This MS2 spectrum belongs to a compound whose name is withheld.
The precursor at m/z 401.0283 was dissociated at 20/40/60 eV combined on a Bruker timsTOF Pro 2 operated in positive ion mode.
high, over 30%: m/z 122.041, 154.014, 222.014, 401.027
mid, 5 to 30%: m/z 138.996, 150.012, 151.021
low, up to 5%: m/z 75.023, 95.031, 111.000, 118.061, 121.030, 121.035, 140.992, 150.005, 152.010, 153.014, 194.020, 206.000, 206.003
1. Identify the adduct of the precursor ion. [M+H]+
2. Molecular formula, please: C18H10ClFN4O2S
3. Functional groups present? amide; benzene ring; aryl fluoride; aryl chloride
4. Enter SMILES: O=C(Nc1nc(-c2ccc(F)cc2)ns1)c1cc(-c2ccccc2Cl)on1
